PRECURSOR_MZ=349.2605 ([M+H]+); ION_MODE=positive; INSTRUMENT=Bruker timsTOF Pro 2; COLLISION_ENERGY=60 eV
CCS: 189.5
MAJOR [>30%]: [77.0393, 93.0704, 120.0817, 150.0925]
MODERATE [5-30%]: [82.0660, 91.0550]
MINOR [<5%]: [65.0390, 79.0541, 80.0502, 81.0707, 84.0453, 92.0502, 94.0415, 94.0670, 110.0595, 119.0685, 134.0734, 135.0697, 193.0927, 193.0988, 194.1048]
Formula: C19H32N4O2
Smiles: N(C(=O)NCc1ncc(C)c(OC)c1C)C1CC(C)(C)NC(C)(C)C1
